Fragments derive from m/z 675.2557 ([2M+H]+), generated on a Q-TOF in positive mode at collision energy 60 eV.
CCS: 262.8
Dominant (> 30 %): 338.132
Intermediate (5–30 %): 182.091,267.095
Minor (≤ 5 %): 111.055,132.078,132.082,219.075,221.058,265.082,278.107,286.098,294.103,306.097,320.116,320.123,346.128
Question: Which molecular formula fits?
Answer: C16H17F2N3O3
Question: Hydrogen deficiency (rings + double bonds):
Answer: 9
Question: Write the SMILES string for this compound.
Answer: C1CN(c2cc(O)nc(COC)n2)CC(c2ccc(F)c(F)c2)O1
